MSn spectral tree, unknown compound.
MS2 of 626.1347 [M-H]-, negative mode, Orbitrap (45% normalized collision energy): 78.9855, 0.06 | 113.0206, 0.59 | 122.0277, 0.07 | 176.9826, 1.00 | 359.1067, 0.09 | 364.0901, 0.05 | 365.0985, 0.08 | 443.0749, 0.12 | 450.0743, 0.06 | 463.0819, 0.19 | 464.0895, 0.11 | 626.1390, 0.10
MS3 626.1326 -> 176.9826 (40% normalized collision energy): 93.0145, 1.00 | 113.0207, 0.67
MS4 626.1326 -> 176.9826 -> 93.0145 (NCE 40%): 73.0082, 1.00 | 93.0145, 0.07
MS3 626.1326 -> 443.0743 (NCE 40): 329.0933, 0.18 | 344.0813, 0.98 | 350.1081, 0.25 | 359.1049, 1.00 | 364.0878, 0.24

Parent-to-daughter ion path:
C29H26F2N5O5S2- -(C23H23N5O3S)-> C6H3F2O2S- -(FHO2S)-> C6H2F-
1. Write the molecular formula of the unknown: C29H27F2N5O5S2
2. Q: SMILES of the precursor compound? c1c(F)ccc(S(=O)(=O)Nc2cc(-c3ccc4nccc(C#CCN5CCN(S(C)(=O)=O)CC5)c4c3)cnc2OC)c1F
